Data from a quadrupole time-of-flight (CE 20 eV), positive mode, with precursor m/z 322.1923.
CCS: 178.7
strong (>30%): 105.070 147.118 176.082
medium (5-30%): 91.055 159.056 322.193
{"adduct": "[M+H]+", "neutral_mass": "321.1841", "formula": "C20H23N3O", "diagnostic_ions": "91.055 = benzyl/tropylium", "smiles": "CC(C)(C)C(NCc1cc(=O)n2ccccc2n1)c1ccccc1", "name": "2-{[(2,2-dimethyl-1-phenylpropyl)amino]methyl}-4H-pyrido[1,2-a]pyrimidin-4-one"}
